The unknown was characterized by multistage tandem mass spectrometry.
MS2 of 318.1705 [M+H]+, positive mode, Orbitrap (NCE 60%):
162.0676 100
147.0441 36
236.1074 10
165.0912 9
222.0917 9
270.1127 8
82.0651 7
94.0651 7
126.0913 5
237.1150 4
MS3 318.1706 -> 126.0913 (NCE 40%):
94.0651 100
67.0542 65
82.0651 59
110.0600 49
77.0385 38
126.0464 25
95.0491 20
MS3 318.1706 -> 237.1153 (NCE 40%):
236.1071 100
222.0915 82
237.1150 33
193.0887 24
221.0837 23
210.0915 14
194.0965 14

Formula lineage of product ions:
C18H24NO4+ -(C11H12O3)-> C7H12NO+
C18H24NO4+ -(C2H9O3)-> C16H15NO+
Give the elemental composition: C18H23NO4
Compound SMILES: COc1cc2c(cc1OC)C1C(O)C(OC)C=C3CCN(C2)C31
Compound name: Galanthine
Top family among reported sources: Amaryllidaceae
